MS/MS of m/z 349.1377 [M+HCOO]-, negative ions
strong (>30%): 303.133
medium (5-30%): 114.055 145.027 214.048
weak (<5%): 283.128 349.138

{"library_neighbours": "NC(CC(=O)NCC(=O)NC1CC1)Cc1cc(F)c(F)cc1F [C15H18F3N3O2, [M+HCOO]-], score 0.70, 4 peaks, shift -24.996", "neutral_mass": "304.1399", "formula": "C14H19F3N2O2", "neutral_losses": "CH2O2 (formic acid from the adduct) to 303.133", "smiles": "CCC(CO)NC(=O)NC(C)c1ccc(C(F)(F)F)cc1", "instrument": "Bruker timsTOF Pro 2", "collision_energy": "20/40/60 eV combined", "ccs": "179.7"}
